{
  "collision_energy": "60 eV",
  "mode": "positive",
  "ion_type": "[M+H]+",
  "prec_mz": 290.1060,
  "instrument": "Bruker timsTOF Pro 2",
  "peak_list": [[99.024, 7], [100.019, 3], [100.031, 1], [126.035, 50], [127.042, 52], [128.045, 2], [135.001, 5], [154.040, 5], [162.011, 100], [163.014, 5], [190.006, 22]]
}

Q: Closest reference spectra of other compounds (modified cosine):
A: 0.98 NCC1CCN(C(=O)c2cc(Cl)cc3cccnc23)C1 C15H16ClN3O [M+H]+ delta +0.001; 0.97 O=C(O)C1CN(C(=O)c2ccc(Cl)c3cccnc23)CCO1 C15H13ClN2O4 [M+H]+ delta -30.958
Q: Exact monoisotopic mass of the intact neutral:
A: 289.0982
Q: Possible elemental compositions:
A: C11H17FN3O3P (-1.5 ppm), C15H16ClN3O (+1.8 ppm), C13H21ClNO2P (-3.9 ppm), C10H16FN5O2S (-7.4 ppm), C16H11N5O (+8.2 ppm); 37 CHNOPSFCl formulas within 10 ppm
Q: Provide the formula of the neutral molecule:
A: C15H16ClN3O
Q: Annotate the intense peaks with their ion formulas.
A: 190.006 C10H5ClNO+; 162.011 C9H5ClN+; 127.042 C9H5N+; 126.035 C9H4N+
Q: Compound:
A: 1-[1-(5-chloroquinoline-8-carbonyl)pyrrolidin-3-yl]methanamine
Q: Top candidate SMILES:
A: NCC1CCN(C(=O)c2ccc(Cl)c3cccnc23)C1
